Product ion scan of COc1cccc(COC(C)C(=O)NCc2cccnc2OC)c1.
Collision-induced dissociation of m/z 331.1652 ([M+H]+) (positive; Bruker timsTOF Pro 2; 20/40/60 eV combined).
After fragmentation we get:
- + (<5%): 242.118 230.118 108.045 [C6H6NO+] 106.042 [C7H6O+] 105.070 [C8H9+] 78.046 [C6H6+] 65.039 [C5H5+]
- ++ (5-30%): 331.166 [C18H23N2O4+] 135.081 [C9H11O+] 92.051 [C6H6N+] 91.054 [C7H7+] 77.039 [C6H5+]
- +++ (>30%): 121.065 [C8H9O+]
